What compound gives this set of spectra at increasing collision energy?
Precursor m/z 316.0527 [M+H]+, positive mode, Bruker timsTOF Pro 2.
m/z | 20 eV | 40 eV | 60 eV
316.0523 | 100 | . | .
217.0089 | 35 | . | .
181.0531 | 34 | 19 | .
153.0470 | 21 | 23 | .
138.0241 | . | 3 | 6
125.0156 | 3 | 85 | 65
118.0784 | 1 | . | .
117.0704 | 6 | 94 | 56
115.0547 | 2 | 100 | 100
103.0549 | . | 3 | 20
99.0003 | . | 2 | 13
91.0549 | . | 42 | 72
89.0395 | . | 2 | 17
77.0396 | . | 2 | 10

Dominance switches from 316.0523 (C12H15ClN3O3S+) to 115.0547 (C9H7+) across the collision energy range.
{"fragments": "217.0089 C9H10ClO2S+; 153.0470 C9H10Cl+; 125.0156 C7H6Cl+; 117.0704 C9H9+; 115.0547 C9H7+; 103.0549 C8H7+; 91.0549 C7H7+; 77.0396 C6H5+", "formula": "C12H14ClN3O3S", "smiles": "Cc1nnc(NS(=O)(=O)c2cc(C(C)C)ccc2Cl)o1"}
